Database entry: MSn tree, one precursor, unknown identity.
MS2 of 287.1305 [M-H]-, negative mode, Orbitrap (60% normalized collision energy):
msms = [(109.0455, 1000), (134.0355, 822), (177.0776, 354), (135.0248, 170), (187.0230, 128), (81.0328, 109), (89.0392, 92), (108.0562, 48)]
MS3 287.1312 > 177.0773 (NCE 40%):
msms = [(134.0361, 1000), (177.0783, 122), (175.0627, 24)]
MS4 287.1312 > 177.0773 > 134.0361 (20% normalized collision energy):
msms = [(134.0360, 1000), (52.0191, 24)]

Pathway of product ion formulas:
C15H16FN4O- -(C7H7F)-> C8H9N4O- -(C2H5N)-> C6H4N3O-
Q: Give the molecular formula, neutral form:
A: C15H17FN4O
Q: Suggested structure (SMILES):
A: c1(F)cccc(CC(=O)Nc2cn[nH]c2C2CCNC2)c1
